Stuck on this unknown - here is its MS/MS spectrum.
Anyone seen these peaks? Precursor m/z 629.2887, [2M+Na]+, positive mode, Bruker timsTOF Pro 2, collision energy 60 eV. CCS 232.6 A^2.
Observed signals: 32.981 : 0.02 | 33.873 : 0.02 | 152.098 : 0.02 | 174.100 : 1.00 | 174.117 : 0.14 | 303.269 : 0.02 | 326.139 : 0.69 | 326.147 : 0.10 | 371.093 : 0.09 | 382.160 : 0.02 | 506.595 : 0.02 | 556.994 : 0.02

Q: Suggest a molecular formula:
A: C15H18FN5O
Q: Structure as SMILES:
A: Cn1ccnc1C1CCN(C(=O)NCc2ncccc2F)C1
